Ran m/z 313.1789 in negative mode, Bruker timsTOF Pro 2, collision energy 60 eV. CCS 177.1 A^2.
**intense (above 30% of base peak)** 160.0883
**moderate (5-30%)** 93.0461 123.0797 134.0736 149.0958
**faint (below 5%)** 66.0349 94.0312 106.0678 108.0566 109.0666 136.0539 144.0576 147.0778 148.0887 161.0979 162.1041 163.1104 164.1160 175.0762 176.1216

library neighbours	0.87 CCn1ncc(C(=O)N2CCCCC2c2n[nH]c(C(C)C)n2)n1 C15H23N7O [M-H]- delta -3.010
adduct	[M-H]-
formula	C16H22N6O
fragments	160.0883 C9H10N3-, 134.0736 C7H8N3-, 108.0566 C5H6N3-, 93.0461 C5H5N2-
groups	amide; piperidine
smiles	[nH]1nc(C2CCCCN2C(=O)c2nccnc2C)nc1C(C)C
